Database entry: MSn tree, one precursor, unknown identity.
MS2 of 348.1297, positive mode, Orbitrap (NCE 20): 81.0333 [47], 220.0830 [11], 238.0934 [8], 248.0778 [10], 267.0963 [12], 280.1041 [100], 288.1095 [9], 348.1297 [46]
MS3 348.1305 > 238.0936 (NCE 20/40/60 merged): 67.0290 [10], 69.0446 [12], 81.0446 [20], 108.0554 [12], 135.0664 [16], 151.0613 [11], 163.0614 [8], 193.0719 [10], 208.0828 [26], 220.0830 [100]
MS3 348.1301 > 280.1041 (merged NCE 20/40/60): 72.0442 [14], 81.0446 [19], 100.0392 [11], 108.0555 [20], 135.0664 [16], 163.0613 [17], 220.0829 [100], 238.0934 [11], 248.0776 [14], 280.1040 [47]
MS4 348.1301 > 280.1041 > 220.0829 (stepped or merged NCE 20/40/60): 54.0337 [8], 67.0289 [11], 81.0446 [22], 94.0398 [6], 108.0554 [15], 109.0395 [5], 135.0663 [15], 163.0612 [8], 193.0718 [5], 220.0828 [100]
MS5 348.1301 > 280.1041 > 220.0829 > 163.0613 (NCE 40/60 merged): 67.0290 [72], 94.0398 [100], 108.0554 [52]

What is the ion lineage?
C15H18N5O5+ -(C6H6O2)-> C9H12N5O3+
C15H18N5O5+ -(C4H4O)-> C11H14N5O4+ -(C2H4O2)-> C9H10N5O2+ -(C2H3NO)-> C7H7N4O+
Q: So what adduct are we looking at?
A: [M+H]+
Q: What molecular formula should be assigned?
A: C15H17N5O5
Q: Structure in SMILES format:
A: COC(=O)Cn1c(NCc2ccco2)nc2c1c(=O)n(C)c(=O)n2C
